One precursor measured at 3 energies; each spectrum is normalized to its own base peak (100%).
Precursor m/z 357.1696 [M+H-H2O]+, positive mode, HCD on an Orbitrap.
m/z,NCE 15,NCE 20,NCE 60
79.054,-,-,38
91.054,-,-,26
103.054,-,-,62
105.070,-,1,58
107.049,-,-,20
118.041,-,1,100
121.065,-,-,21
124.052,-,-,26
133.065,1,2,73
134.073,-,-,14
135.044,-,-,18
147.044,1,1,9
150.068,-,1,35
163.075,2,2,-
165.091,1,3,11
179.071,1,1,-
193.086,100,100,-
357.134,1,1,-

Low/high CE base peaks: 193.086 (C11H13O3+) / 118.041 (C8H6O+).
1. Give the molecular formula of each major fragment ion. 193.086 C11H13O3+; 165.091 C10H13O2+; 150.068 C9H10O2+; 135.044 C8H7O2+; 134.073 C9H10O+; 133.065 C9H9O+; 124.052 C7H8O2+; 121.065 C8H9O+
2. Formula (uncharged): C21H26O6
3. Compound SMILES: C=CCc1cc(OC)c(OC(C)C(O)c2ccc(O)c(OC)c2)c(OC)c1
4. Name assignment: Myrislignan
